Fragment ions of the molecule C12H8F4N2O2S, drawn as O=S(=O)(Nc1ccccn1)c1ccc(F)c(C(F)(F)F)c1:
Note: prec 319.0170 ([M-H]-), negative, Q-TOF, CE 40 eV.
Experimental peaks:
91.0305 9
93.0462 58
178.0290 49
179.0129 9
195.0368 10
228.0443 14
253.0400 10
255.0558 100
